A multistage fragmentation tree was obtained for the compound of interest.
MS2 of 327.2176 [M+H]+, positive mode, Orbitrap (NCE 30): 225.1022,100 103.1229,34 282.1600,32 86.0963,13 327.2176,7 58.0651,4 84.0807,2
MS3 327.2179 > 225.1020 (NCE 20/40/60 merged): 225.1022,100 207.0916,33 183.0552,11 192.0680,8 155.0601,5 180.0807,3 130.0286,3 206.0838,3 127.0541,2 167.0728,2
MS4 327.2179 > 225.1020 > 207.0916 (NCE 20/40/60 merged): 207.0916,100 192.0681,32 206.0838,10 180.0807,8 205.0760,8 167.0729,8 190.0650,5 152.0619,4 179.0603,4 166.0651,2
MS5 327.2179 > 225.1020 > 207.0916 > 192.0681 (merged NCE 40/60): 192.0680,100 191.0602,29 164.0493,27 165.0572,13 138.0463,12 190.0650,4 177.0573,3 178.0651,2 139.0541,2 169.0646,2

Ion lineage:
C19H27N4O+ -(C5H14N2)-> C14H13N2O+ -(H2O)-> C14H11N2+ -(CH3)-> C13H8N2+
MolecularFormula: C19H26N4O. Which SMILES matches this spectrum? CN(C)CCCNC(=O)c1ccccc1-c1n[nH]c2c1CCCC2. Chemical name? N-(3-(dimethylamino)propyl)-2-(4,5,6,7-tetrahydro-2H-indazol-3-yl)benzamide.
